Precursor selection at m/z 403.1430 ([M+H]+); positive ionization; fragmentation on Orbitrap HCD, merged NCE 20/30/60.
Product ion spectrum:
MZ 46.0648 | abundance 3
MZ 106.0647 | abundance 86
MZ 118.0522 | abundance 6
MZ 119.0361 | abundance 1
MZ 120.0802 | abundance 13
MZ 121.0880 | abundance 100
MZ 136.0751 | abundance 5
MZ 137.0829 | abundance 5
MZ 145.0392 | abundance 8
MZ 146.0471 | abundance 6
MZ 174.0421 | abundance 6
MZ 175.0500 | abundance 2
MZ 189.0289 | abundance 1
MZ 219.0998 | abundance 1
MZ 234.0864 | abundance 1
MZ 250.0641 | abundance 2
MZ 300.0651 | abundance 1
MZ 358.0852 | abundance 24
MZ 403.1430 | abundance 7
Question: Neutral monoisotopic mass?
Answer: 402.1362
Question: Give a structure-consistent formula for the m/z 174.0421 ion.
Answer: C9H6N2O2+
Question: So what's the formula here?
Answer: C19H22N4O4S
Question: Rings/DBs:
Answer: 11
Question: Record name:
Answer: 5-{4-[ETHYL(PHENYL)SULFAMOYL]-5-METHYLFURAN-2-YL}-N,N-DIMETHYL-1H-PYRAZOLE-4-CARBOXAMIDE
Question: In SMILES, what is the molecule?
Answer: CCN(c1ccccc1)S(=O)(=O)c1cc(-c2[nH]ncc2C(=O)N(C)C)oc1C
